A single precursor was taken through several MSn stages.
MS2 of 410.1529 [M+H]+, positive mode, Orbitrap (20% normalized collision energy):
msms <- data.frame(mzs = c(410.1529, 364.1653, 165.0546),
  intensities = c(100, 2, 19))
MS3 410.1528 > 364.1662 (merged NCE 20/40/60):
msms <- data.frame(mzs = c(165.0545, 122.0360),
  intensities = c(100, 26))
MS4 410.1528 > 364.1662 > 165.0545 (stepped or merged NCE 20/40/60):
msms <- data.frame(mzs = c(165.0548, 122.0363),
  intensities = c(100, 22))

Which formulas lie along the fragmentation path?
C22H24N3O3S+ -(CH2S)-> C21H22N3O3+ -(C12H13N3)-> C9H9O3+
1. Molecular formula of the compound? C22H23N3O3S
2. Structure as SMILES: COc1cccc(C(=O)Nc2c3c(nn2-c2cc(C)cc(C)c2)CSC3)c1OC
